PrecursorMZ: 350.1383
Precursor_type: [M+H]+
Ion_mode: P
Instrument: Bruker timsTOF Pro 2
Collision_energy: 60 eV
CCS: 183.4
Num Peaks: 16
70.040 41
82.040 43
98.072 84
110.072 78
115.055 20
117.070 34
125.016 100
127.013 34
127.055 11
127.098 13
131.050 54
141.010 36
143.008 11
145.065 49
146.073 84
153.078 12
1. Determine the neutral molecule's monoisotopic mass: 349.1306
2. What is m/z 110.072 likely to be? C5H8N3+
3. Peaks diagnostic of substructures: 125.016 = chlorobenzyl
4. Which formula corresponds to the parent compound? C16H20ClN5O2
5. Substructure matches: urea, benzene ring, aryl chloride
6. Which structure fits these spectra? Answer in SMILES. n1cn(CC)c(CNC(=O)NC2CCCOc3cc(Cl)ccc32)n1
